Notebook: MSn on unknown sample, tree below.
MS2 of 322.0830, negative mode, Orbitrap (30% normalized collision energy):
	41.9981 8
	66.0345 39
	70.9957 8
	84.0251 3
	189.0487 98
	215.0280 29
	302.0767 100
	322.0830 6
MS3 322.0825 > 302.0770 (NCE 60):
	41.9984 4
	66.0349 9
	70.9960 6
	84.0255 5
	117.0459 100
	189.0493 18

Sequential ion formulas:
C15H14F2N3OS- -(FH)-> C15H13FN3OS-
Adduct: [M-H]-
Formula: C15H15F2N3OS
Smiles: c1sc(-c2ccc(NC(=O)N3CCC(F)(F)C3)cc2)nc1C
Name: 3,3-difluoro-N-[4-(4-methyl-1,3-thiazol-2-yl)phenyl]pyrrolidine-1-carboxamide
